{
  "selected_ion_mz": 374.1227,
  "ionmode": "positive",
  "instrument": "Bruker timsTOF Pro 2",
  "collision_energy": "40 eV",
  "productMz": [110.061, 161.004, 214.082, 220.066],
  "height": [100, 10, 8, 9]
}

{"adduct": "[M+Na]+", "formula": "C18H17N5O3", "precursor_ion": "C18H17N5NaO3+", "fragments": "110.061 C6H8NO+", "rdbe": "13", "smiles": "O=C(c1ccccc1)N1CCC(Cn2c(-c3cnccn3)noc2=O)C1", "name": "4-[(1-benzoylpyrrolidin-3-yl)methyl]-3-(pyrazin-2-yl)-4,5-dihydro-1,2,4-oxadiazol-5-one"}
